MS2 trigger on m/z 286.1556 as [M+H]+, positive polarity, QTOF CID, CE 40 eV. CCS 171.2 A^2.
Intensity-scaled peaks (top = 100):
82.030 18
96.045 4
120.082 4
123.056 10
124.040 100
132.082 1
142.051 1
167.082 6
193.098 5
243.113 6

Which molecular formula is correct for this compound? C16H19N3O2. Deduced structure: C1CN(c2ccccc2)CCN1C(=O)c1nc(C)oc1C.
